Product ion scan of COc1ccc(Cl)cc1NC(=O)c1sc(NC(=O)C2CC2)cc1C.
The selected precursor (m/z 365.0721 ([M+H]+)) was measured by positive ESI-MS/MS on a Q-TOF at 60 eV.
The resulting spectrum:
W (below 5%): [69.0336]
M (5-30%): [112.0220]
S (above 30% of base peak): [85.0108; 140.0173]
